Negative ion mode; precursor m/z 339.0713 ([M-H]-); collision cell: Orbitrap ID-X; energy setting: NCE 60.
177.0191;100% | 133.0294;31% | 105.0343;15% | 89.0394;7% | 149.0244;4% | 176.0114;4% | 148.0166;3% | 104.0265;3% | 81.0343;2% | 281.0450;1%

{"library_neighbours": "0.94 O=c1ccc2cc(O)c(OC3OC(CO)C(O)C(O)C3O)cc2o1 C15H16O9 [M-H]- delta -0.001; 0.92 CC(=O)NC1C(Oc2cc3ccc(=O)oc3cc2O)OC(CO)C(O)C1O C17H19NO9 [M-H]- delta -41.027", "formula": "C15H16O9", "fragments": "177.0191 C9H5O4-, 176.0114 C9H4O4-, 149.0244 C8H5O3-, 148.0166 C8H4O3-, 133.0294 C8H5O2-", "groups": "phenol, alcohol, glycoside, benzene ring", "smiles": "O=c1ccc2cc(OC3OC(CO)C(O)C(O)C3O)c(O)cc2o1", "name": "Esculin", "reported_from": "Fraxinus ornus, Fraxinus longicuspis, Taraxacum officinale, Olea europaea, among others"}
